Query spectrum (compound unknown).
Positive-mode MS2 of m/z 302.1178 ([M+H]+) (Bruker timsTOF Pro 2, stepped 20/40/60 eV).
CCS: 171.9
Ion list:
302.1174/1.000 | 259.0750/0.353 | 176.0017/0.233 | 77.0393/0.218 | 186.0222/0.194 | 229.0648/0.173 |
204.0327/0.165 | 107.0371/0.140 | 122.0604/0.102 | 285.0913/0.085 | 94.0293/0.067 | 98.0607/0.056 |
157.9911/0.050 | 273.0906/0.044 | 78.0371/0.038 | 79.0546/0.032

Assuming [M+H]+, what neutral mass results? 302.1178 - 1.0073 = 301.1105 Da.
Neutral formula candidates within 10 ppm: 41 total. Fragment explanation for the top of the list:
C10H13F2N7O2 +2.1 ppm, 95%
C12H19N3O4S +3.0 ppm, 100%
C15H16ClN5 +3.7 ppm, 74%
C13H12FN7O +5.9 ppm, 84%
The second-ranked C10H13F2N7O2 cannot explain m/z 78.0371, whereas C12H19N3O4S assigns it as C2H8NS+.
Fragments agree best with C12H19N3O4S, which has 5 rings plus double bonds and a +3.0 ppm error.
Subformula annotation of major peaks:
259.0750 C10H15N2O4S+, loss of C2H5N
229.0648 C9H13N2O3S+, loss of C3H7NO
186.0222 C7H8NO3S+, loss of C5H12N2O
122.0604 C7H8NO+, loss of C5H12N2O3S
107.0371 C6H5NO+, loss of C6H15N2O3S
Observed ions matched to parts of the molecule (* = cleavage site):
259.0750 *CN(CCO*)S(=O)(=O)c1ccc(OCC)nc1
186.0222 *S(=O)(=O)c1ccc(OCC)nc1
122.0604 *c1ccc(OCC)nc1
107.0371 *COc1ccc(*)cn1
Record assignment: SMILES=CCOc1ccc(S(=O)(=O)N2CCOC(CN)C2)cn1; formula=C12H19N3O4S
